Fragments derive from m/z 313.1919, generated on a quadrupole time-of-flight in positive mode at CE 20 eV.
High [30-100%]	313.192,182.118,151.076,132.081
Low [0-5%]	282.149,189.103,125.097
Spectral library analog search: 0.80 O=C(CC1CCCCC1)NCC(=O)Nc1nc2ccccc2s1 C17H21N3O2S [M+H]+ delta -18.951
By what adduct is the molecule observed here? [M+H]+
Formula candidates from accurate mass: C16H25FN2O3 (-1.0 ppm), C19H24N2O2 (+2.7 ppm), C11H29ClN6S (-5.3 ppm), C14H22F2N6 (-8.9 ppm), C13H29ClN2O4 (+9.7 ppm); 25 CHNOPSFCl formulas within 10 ppm
Anyone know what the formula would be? C19H24N2O2
Annotate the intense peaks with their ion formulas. 182.118 C10H16NO2+; 151.076 C9H11O2+; 132.081 C9H10N+
Suggested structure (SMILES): c1ccc2c(n1)C(N(C)C(=O)c1cc(C(C)C)oc1C)CCC2
